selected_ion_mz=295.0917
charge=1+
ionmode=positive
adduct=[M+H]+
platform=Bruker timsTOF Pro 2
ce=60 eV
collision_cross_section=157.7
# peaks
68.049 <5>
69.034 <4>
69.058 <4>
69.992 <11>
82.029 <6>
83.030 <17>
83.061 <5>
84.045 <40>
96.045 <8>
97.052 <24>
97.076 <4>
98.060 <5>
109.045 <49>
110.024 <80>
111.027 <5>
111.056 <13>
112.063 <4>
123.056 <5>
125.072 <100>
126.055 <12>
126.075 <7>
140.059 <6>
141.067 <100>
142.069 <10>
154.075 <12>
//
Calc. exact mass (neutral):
294.0838
m/z 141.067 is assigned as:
C6H9N2O2+
Interpret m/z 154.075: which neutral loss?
C7H6FS
Deduce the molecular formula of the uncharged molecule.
C14H15FN2O2S
Assigned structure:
Cn1c(CSCc2cccc(F)c2)cc(=O)n(C)c1=O
